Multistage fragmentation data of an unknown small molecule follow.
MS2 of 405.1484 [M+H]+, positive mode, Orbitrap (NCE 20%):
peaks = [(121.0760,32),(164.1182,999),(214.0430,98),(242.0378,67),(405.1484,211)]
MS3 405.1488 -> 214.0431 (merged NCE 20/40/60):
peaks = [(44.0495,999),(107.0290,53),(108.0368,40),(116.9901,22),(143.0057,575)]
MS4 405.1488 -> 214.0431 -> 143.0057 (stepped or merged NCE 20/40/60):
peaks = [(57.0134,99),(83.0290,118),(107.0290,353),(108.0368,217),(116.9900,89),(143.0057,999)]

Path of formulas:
C20H23ClFN4O2+ -(C10H13N3O)-> C10H10ClFNO+ -(C3H5NO)-> C7H5ClF+
Composition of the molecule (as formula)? C20H22ClFN4O2. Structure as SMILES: CC(NC(=O)Cc1c(F)cccc1Cl)C(=O)N1CCN(c2ccccn2)CC1. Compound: 2-(2-CHLORO-6-FLUOROPHENYL)-N-{1-OXO-1-[4-(PYRIDIN-2-YL)PIPERAZIN-1-YL]PROPAN-2-YL}ACETAMIDE.
